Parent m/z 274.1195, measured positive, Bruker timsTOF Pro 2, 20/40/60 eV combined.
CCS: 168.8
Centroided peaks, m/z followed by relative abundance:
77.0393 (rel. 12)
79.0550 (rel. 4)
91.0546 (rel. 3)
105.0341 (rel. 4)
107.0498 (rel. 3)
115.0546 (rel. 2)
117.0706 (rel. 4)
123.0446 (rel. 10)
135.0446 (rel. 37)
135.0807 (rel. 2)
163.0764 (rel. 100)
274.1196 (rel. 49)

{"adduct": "[M+H]+", "formula": "C14H15N3O3", "smiles": "Oc1cc(NCc2ccc3c(c2)OCCCO3)ncn1"}
